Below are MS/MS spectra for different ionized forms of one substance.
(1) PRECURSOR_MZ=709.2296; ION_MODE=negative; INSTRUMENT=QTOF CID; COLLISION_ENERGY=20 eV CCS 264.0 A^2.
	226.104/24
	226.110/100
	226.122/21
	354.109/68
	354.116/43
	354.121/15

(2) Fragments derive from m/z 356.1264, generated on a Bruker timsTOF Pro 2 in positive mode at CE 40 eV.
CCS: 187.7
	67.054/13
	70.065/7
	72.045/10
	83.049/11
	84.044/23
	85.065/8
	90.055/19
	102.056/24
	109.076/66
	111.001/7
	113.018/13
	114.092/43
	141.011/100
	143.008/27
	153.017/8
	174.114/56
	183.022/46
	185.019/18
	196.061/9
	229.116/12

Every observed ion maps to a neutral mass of 355.1184 from 709.2296 as [2M-H]-, 355.1191 from 356.1264 as [M+H]+.
- Molecular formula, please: C17H22ClNO5
- Which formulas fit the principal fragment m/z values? from the [M+H]+ precursor, 174.114 C8H16NO3+; 141.011 C7H6ClO+; 114.092 C6H12NO+; 102.056 C4H8NO2+; 84.044 C4H6NO+
- Write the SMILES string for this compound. O=C(O)CCN(C(=O)CCOc1ccc(Cl)cc1)C1CCOCC1
